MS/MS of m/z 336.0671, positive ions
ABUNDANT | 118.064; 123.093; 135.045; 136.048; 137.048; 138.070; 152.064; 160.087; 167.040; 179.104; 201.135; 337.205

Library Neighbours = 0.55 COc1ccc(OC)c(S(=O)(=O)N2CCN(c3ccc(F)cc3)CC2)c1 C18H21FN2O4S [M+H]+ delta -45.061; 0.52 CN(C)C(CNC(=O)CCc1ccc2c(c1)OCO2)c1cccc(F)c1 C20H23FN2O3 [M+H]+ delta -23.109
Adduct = [M+H]+
Candidate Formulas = C10H13N3O10 (-0.8 ppm), C13H18ClNO5S (+1.2 ppm), C11H14FN3O6S (+3.3 ppm); 93 CHNOPSFCl formulas within 10 ppm
Formula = C13H18ClNO5S
Smiles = COCc1cc(Cl)cc(S(=O)(=O)NC(C(=O)O)C(C)C)c1
Instrument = Bruker timsTOF Pro 2
Collision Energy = 20/40/60 eV combined
Ccs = 184.6
